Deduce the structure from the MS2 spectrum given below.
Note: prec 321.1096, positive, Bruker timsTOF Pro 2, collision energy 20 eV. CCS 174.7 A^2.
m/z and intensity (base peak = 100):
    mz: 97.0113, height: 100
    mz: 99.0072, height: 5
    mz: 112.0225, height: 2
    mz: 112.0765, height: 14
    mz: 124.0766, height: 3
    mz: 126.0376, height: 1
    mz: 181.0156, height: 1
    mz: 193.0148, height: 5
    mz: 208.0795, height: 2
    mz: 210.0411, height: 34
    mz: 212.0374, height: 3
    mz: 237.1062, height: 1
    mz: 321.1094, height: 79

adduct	[M+H]+
formula	C16H20N2OS2
smiles	NC1CCC(C(=O)N(Cc2cccs2)Cc2cccs2)C1
